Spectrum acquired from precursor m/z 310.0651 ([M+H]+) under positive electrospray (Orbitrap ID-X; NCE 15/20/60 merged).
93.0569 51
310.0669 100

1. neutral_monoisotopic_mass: 309.0583
2. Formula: C13H12FN3O3S
3. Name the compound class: Benzenesulfonamides
4. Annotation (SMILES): NS(=O)(=O)c1ccc(NC(=O)Nc2ccc(F)cc2)cc1
